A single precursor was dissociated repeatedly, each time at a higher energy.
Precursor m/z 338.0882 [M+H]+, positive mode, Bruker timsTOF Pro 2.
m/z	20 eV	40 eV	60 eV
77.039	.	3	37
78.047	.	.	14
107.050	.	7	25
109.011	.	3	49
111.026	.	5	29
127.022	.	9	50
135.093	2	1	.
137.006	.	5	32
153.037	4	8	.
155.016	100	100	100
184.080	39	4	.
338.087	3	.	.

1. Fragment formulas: 184.080 C9H14NOS+; 155.016 C7H7O2S+; 137.006 C7H5OS+; 127.022 C6H7OS+; 111.026 C6H7S+; 109.011 C6H5S+; 78.047 C6H6+; 77.039 C6H5+
2. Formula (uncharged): C16H19NO3S2
3. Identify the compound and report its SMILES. Cc1sc(C(=O)O)cc1CN(C)Cc1ccc(S(C)=O)cc1
